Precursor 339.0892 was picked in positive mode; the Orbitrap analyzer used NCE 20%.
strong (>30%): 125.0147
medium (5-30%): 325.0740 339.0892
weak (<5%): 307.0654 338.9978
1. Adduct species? [M+H]+
2. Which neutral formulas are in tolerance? C19H15ClN2O2 (-0.8 ppm), C16H19Cl2F3 (+1.0 ppm), C8H20ClFN4O5S (-2.3 ppm), C15H16FN2O4P (-3.7 ppm); 48 CHNOPSFCl formulas within 5 ppm
3. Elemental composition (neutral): C19H15ClN2O2
4. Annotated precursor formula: C19H16ClN2O2+
5. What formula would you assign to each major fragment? 325.0740 C18H14ClN2O2+; 125.0147 C7H6Cl+
6. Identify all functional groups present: ester; methoxy; benzene ring; pyrazole; aryl chloride
7. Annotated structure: COC(=O)c1nn(Cc2ccc(Cl)cc2)c2c1Cc1ccccc1-2
